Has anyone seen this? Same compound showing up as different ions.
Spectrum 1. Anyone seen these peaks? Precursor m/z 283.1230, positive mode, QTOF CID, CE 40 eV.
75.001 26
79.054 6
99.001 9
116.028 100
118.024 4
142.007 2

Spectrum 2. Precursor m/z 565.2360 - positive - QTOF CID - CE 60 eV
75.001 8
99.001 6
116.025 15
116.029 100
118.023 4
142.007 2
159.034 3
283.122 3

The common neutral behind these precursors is 282.1157 from 283.1230 as [M+H]+, 282.1144 from 565.2360 as [2M+H]+.
formula	C12H18N4O2S
fragments	from the [2M+H]+ precursor, 116.029 C3H6N3S+; 99.001 C3H3N2S+
smiles	Cc1nnc(NC(=O)NC2CC3CC(CO)CC32)s1
name	rac-3-[(1R,5R,6S)-3-(hydroxymethyl)bicyclo[3.2.0]heptan-6-yl]-1-(5-methyl-1,3,4-thiadiazol-2-yl)urea
